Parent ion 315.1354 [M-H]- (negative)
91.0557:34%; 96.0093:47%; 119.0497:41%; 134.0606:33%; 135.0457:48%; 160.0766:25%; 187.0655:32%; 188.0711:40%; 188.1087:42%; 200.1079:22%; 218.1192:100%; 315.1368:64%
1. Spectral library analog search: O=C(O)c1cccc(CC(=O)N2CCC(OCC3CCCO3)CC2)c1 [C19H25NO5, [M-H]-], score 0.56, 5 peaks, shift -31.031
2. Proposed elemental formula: C17H20N2O4
3. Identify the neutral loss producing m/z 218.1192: C4H3NO2
4. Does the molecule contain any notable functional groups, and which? amide, imide, alcohol, benzene ring, pyrrolidine
5. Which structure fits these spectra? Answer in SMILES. O=C1CC(Cc2ccc(C(=O)N3CCCC3CO)cc2)C(=O)N1
6. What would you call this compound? 3-({4-[(2R)-2-(hydroxymethyl)pyrrolidine-1-carbonyl]phenyl}methyl)pyrrolidine-2,5-dione
7. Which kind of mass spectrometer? Bruker timsTOF Pro 2
8. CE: 40 eV
9. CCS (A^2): 171.2
